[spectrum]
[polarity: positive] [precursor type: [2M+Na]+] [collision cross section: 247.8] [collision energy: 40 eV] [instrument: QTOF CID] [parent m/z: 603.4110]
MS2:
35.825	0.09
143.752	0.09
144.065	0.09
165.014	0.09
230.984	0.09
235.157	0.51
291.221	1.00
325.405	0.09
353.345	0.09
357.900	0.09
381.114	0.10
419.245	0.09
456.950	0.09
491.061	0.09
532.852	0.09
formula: C16H26N4O
rdbe: 6
smiles: CC(C)(C)n1cnc(C(=O)N2CCCC23CCCCC3)n1
